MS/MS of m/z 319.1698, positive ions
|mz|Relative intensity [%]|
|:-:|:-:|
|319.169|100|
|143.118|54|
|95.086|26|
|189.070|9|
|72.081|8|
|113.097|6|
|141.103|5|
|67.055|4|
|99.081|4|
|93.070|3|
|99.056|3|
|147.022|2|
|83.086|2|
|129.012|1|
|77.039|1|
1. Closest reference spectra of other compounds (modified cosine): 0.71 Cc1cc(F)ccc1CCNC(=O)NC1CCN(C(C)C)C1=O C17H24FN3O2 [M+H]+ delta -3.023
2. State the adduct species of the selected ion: [M+H]+
3. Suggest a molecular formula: C14H26N2O4S
4. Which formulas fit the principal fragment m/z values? 189.070 C7H13N2O2S+, 143.118 C7H15N2O+, 113.097 C7H13O+, 95.086 C7H11+, 72.081 C4H10N+
5. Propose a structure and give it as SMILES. CC(C)N1CCC(NS(=O)(=O)CC2OCCC2(C)C)C1=O
6. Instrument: Bruker timsTOF Pro 2
7. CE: stepped 20/40/60 eV
